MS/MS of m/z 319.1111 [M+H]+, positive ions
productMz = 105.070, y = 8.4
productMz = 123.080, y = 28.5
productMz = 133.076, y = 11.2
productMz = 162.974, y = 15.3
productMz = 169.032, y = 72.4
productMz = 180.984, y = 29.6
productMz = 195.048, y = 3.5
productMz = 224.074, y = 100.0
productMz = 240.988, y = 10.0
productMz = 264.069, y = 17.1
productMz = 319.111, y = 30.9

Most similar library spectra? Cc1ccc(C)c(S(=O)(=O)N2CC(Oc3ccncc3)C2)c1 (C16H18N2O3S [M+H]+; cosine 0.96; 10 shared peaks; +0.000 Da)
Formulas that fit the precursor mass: C16H18N2O3S (0.0 ppm), C15H20ClFO4 (+1.3 ppm), C12H21ClF2O5 (-2.3 ppm), C11H21F3N2OS2 (-2.9 ppm); 33 CHNOPSFCl formulas within 5 ppm
Proposed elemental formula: C16H18N2O3S
The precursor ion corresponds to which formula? C16H19N2O3S+
Interpreted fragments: 195.048 C10H11O2S+, 133.076 C8H9N2+
Give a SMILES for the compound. Cn1cccc(C(=O)NCC2(O)CCCc3sccc32)c1=O
Which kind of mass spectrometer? Orbitrap ID-X
CE: NCE 20
